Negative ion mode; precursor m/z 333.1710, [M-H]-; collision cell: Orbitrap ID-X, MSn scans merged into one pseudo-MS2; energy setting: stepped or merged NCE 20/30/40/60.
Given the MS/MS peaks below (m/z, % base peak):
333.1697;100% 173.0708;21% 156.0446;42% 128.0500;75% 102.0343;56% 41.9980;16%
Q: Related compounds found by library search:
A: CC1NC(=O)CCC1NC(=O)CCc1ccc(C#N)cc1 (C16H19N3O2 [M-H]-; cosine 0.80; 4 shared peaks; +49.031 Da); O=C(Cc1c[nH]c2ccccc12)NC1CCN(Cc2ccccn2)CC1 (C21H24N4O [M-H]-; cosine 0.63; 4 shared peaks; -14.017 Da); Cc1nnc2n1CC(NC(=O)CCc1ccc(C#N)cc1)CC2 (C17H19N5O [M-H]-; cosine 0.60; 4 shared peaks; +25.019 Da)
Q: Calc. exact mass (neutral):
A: 334.1794
Q: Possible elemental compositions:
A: C19H26O5 (+0.8 ppm), C20H22N4O (-3.2 ppm), C13H27N4O4P (+3.8 ppm); 17 CHNOPSFCl formulas within 5 ppm
Q: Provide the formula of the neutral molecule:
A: C20H22N4O
Q: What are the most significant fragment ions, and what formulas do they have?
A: 173.0708 C10H9N2O-; 156.0446 C10H6NO-; 128.0500 C9H6N-; 102.0343 C7H4N-; 41.9980 CNO-
Q: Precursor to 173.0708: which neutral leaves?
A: C10H12N2
Q: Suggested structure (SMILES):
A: N#Cc1ccc(CCC(=O)NCC2CCCN2c2ccccn2)cc1
